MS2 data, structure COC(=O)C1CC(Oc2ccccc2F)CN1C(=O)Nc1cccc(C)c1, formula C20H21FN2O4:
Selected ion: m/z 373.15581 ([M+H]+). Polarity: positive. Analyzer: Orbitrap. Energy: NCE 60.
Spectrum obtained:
68.04923 (100), 69.05707 (5), 82.06486 (6), 115.05403 (7), 126.05472 (8), 143.04894 (6), 163.05519 (3), 180.08180 (20)
